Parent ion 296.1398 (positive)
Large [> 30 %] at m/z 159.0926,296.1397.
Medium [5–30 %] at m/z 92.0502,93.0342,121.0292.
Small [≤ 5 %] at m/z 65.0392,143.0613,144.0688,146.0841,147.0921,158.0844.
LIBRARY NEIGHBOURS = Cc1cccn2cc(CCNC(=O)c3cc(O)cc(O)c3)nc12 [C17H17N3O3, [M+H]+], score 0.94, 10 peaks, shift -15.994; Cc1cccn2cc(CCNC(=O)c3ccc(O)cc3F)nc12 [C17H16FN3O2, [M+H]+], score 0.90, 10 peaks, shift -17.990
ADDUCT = [M+H]+
NEUTRAL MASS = 295.1321
FORMULA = C17H17N3O2
SMILES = Cc1cccn2cc(CCNC(=O)c3cccc(O)c3)nc12
NAME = 3-hydroxy-N-(2-{8-methylimidazo[1,2-a]pyridin-2-yl}ethyl)benzamide
INSTRUMENT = Bruker timsTOF Pro 2
COLLISION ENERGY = 20/40/60 eV combined
CCS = 170.7
